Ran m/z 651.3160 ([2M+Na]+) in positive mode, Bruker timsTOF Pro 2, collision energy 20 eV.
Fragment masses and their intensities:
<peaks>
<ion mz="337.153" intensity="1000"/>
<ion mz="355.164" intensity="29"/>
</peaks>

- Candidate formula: C18H22N2O3
- Fragmentation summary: 337.153 C18H22N2NaO3+
